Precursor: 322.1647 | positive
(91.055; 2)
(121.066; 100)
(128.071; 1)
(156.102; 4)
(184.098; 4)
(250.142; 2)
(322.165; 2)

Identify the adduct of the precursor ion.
[M+H]+
How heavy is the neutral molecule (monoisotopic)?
321.1576
Identify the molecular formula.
C17H23NO5
Loss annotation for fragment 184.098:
C8H10O2
Resolved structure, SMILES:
c1(OC)cccc(COC(C)C(=O)N2CCCCC2C(=O)O)c1
Instrument:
Bruker timsTOF Pro 2
Collision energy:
20 eV
CCS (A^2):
168.4
